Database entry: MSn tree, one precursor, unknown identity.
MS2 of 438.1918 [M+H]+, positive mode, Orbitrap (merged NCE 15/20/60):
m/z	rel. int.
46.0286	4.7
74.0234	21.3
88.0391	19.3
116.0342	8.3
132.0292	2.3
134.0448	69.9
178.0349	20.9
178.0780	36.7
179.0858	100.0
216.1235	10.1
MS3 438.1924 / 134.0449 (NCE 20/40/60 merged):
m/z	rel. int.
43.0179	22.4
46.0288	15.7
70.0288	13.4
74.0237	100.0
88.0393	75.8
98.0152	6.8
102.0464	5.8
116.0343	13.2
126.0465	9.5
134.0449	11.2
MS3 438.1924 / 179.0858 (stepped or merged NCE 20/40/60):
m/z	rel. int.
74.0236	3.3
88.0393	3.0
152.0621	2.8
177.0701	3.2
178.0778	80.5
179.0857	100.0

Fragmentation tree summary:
C25H28NO6+, minus C21H20O2 gives C4H8NO4+
C25H28NO6+, minus C11H17NO6 gives C14H11+
Which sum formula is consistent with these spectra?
C25H27NO6
SMILES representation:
c1ccc2c(c1)-c1ccccc1C2COC(=O)NC(CC(=O)OC1CCCCC1)C(=O)O
Name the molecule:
Fmoc-Asp(OcHex)-OH
